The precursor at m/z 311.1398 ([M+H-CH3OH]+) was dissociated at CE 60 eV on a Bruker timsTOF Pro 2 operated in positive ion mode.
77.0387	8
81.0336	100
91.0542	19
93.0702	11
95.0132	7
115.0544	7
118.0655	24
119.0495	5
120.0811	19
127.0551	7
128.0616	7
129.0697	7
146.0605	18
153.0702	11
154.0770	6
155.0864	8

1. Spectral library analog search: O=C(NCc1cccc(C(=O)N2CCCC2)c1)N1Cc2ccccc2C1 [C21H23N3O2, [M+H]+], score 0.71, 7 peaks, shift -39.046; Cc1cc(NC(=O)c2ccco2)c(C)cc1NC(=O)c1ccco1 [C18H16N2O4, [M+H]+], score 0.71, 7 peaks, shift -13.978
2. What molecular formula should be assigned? C19H22N2O4
3. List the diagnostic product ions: 91.0542 = benzyl/tropylium, 77.0387 = phenyl
4. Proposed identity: 1-[(furan-2-yl)methyl]-N-{[2-(methoxymethyl)phenyl]methyl}-5-oxopyrrolidine-3-carboxamide
5. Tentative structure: COCc1ccccc1CNC(=O)C1CC(=O)N(Cc2ccco2)C1
